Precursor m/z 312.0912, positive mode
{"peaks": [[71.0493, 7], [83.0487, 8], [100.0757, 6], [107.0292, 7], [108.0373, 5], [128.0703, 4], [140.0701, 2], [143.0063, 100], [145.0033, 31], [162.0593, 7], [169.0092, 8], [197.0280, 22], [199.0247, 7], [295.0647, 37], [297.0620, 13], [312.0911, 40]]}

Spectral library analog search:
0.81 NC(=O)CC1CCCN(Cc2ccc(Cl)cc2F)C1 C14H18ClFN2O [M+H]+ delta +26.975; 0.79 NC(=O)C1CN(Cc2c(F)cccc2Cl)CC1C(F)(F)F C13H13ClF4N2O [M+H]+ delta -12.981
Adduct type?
[M+H]+
Formula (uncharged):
C14H15ClFN3O2
Which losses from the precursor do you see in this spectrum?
H3N (ammonia) to 295.0647
Putative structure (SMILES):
NCC1CCOC1c1nc(Cc2c(F)cccc2Cl)no1
Instrument:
Bruker timsTOF Pro 2
Which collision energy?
20/40/60 eV combined
CCS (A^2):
165.6
